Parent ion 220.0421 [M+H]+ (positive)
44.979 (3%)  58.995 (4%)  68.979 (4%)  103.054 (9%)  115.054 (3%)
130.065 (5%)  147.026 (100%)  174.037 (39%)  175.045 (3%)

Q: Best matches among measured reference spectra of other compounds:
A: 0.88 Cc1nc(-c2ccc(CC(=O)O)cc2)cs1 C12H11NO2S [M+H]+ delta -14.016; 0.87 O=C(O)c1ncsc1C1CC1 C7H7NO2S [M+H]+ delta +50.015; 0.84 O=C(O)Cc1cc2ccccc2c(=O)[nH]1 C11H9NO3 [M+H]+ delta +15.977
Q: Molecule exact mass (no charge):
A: 219.0354
Q: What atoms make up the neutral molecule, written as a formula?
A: C11H9NO2S
Q: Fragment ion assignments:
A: 175.045 C10H9NS+, 174.037 C10H8NS+, 68.979 C3HS+
Q: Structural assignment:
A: OC(=O)Cc1scnc1-c1ccccc1
Q: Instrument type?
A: Orbitrap ID-X
Q: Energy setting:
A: NCE 60
